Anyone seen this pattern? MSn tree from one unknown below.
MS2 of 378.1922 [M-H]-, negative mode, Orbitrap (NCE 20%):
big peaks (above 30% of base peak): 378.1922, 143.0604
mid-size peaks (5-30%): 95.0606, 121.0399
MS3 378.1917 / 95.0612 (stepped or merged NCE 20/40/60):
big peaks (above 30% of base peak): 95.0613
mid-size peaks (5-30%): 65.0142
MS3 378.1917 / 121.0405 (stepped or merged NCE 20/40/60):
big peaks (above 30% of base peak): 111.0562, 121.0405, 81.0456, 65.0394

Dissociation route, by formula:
C21H24N5O2-, minus C16H17N3O2 gives C5H7N2-
C21H24N5O2-, minus C15H19N3O gives C6H5N2O-
Formula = C21H25N5O2
Smiles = Cc1cc(CC(=O)NC2CC(Cn3ccnc3-c3ccccc3)CC2O)n[nH]1
